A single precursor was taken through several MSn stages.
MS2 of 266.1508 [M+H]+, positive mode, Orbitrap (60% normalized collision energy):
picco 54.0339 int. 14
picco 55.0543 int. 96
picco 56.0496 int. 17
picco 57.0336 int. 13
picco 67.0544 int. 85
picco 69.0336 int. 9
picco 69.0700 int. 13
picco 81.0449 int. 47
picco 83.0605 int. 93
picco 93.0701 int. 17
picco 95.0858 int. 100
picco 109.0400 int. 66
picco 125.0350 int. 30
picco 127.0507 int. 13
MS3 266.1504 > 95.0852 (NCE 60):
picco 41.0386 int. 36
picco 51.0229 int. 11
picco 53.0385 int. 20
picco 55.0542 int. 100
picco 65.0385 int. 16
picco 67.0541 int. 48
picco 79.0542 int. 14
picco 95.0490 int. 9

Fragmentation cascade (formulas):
C13H20N3O3+ -(C6H9N3O3)-> C7H11+
1. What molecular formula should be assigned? C13H19N3O3
2. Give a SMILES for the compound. CCC1CC(C(=O)Nc2c[nH]c(C(N)=O)c2)CCO1
